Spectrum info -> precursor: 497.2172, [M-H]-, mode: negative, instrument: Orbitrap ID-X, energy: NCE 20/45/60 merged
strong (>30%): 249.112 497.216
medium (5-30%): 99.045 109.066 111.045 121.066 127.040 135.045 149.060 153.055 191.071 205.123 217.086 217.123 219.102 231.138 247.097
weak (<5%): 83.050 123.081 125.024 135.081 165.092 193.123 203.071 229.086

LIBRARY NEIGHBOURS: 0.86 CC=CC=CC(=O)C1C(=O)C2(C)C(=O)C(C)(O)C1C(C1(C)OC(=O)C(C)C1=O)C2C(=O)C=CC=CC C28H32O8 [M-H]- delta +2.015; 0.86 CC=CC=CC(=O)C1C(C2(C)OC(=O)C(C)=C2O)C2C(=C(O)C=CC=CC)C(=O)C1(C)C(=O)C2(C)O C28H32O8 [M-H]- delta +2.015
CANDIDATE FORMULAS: C28H34O8 (-1.8 ppm), C16H31F5N6O6 (+3.9 ppm), C19H34ClF3N8S (-4.6 ppm); 132 CHNOPSFCl formulas within 5 ppm
FORMULA: C28H34O8
FRAGMENTS: 249.112 C14H17O4-, 135.045 C8H7O2-, 127.040 C6H7O3-, 109.066 C7H9O-, 99.045 C5H7O2-
NP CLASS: Polyketides; Aromatic polyketides
GROUPS: lactone, ketone, alcohol
SMILES: CC=CC=CC(O)=C1C(=O)C2(C)C(=O)C(C)(O)C1C(C1(C)OC(=O)C(C)=C1O)C2C(=O)CCC=CC
NAME: Dihydrotrichotetronine
REPORTED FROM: Trichoderma citrinoviride
